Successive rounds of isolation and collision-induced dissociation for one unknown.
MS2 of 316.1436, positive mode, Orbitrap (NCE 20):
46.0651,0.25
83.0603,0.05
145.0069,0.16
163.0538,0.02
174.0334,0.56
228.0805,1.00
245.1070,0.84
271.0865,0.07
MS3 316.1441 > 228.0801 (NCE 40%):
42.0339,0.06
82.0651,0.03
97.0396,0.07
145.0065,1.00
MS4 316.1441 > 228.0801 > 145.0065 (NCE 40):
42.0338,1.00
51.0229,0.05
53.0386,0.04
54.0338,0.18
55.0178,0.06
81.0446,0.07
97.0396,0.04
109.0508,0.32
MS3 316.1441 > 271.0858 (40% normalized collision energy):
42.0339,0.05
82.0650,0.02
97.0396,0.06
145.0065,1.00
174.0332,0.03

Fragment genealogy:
C12H22N5O3S+ -(C3H8N2O)-> C9H14N3O2S+ -(C5H9N)-> C4H5N2O2S+
C12H22N5O3S+ -(C2H7N)-> C10H15N4O3S+
Q: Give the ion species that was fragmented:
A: [M+H]+
Q: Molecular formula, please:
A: C12H21N5O3S
Q: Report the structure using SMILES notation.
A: CCNC(=O)NC1CCN(S(=O)(=O)c2cnn(C)c2)CC1
